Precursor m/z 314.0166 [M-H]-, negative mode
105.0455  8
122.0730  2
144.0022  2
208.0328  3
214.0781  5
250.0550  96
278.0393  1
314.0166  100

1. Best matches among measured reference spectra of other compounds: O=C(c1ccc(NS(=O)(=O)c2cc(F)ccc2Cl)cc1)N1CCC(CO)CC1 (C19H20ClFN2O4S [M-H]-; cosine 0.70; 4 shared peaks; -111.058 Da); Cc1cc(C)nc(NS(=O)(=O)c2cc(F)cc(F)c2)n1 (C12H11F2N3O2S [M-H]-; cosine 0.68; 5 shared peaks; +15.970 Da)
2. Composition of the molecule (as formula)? C12H11ClFN3O2S
3. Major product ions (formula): 105.0455 C6H5N2-
4. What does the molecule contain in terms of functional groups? sulfonamide; benzene ring; pyrimidine; aryl fluoride; aryl chloride
5. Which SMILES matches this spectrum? Cc1cc(C)nc(NS(=O)(=O)c2cc(F)ccc2Cl)n1
6. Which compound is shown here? 2-chloro-N-(4,6-dimethylpyrimidin-2-yl)-5-fluorobenzene-1-sulfonamide
7. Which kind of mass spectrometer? Bruker timsTOF Pro 2
8. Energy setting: 20 eV
9. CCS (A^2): 163.5
